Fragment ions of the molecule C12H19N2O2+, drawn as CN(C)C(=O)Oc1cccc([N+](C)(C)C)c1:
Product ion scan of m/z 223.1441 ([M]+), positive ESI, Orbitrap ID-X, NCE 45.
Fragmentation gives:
72.0443 100
135.1043 3
151.0992 6
208.1206 32
223.1441 5
